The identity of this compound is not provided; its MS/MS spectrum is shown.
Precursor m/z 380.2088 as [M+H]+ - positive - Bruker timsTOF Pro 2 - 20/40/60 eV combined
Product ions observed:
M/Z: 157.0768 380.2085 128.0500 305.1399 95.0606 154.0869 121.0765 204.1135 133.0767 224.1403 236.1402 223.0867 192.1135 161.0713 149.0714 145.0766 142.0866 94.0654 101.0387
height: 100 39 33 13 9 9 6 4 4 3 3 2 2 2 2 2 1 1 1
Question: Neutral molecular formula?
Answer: C21H25N5O2
Question: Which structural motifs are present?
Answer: lactam; methoxy; aniline nitrogen; benzene ring; pyridine; pyrazole
Question: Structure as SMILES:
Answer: COCCN1C(=O)CC(CNc2ccc3ccccc3n2)C1c1cnn(C)c1
